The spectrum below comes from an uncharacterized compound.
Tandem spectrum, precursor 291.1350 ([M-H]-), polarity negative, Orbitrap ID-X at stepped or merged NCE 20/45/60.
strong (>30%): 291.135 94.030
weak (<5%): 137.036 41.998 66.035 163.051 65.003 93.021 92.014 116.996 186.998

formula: C15H20N2O4
groups: amide; pyridine
smiles: O=C(NC1CCOC2(CCOCC2)C1)c1cncc(O)c1
